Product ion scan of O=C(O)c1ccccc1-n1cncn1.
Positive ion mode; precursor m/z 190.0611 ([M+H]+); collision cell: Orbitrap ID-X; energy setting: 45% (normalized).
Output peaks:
(81.0332 8)
(90.0336 36)
(92.0492 6)
(117.0445 25)
(135.0552 7)
(145.0395 100)
(146.0235 5)
(172.0507 31) [C9H6N3O+]
